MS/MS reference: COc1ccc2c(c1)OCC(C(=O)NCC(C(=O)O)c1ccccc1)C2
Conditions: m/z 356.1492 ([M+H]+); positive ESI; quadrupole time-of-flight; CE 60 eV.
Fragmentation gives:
163.0765 66 C10H11O2+
137.0606 98 C8H9O2+
135.0817 76 C9H11O+
120.0819 37 C8H10N+
120.0581 14 C8H8O+
109.0658 14 C7H9O+
107.0500 8 C7H7O+
105.0707 42 C8H9+
103.0552 100 C8H7+
91.0550 14 C7H7+
79.0551 17 C6H7+
77.0394 28 C6H5+
